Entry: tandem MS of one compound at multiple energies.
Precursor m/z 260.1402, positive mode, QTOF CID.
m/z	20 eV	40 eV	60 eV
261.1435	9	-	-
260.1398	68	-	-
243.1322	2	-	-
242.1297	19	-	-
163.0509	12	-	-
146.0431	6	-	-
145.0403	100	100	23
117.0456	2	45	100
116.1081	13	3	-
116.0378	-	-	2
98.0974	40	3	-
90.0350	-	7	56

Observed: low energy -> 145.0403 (C8H5N2O+) base peak; high energy -> 117.0456 (C7H5N2+) base peak.
1. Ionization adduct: [M+H]+
2. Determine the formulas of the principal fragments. 242.1297 C14H16N3O+, 145.0403 C8H5N2O+, 117.0456 C7H5N2+, 116.1081 C6H14NO+, 98.0974 C6H12N+, 90.0350 C6H4N+
3. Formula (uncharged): C14H17N3O2
4. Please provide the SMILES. n1cccc2cc(C(=O)N3CCC(C)C3CO)[nH]c12
